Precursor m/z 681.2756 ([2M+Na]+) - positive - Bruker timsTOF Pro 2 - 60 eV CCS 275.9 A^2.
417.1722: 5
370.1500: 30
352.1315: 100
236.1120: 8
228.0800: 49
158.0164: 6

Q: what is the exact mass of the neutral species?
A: 329.1427
Q: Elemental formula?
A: C19H20FNO3
Q: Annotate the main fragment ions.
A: 352.1315 C19H20FNNaO3+, 228.0800 C12H12FNNaO+, 158.0164 C10H3FO+
Q: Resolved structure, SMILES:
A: c1cccc(OC2CCN(C(=O)c3ccc(F)c(OC)c3)CC2)c1
